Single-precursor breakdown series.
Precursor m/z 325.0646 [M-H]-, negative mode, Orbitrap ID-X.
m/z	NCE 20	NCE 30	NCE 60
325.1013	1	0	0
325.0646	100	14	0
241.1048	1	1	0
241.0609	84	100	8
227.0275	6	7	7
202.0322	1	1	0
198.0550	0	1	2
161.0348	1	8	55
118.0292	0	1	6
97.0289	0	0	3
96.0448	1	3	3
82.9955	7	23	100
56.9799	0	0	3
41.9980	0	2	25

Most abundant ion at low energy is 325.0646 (C17H13N2O3S-); at high energy it is 82.9955 (C4H3S-).
Note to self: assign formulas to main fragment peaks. 241.0609 C13H9N2O3-, 161.0348 C8H5N2O2-, 82.9955 C4H3S-, 41.9980 CNO-. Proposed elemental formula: C17H14N2O3S. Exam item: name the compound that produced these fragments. N-(2-{[(2-furylmethyl)amino]carbonyl}phenyl)-2-thiophenecarboxamide. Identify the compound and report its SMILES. c1ccsc1C(=O)Nc1ccccc1C(=O)NCc1ccco1.
